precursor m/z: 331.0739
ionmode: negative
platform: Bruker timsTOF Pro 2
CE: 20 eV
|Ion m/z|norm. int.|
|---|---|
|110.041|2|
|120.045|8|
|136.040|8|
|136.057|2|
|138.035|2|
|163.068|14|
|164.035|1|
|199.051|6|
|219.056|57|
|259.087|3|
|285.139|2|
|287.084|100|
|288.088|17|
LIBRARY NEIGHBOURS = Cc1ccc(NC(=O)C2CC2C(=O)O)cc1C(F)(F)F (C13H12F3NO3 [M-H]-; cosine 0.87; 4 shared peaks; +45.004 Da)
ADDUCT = [M-H]-
CANDIDATE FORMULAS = C12H9F5N6 (+0.9 ppm), C16H13FN2O5 (+1.0 ppm), C10H17N6O3PS (-2.6 ppm), C12H20F3O3PS (-3.3 ppm), C10H14FN6O4P (+4.1 ppm); 92 CHNOPSFCl formulas within 10 ppm
FORMULA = C16H13FN2O5
FRAGMENTS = 287.084 C15H12FN2O3-; 219.056 C14H7N2O-; 199.051 C11H7N2O2-; 163.068 C9H8FN2-; 136.040 C7H6NO2-; 120.045 C7H6NO-
NEUTRAL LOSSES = CO2 (carbon dioxide) to 287.084
SMILES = O=C(O)c1ccc(C(=O)NC2CCN(c3ccccc3F)C2=O)o1
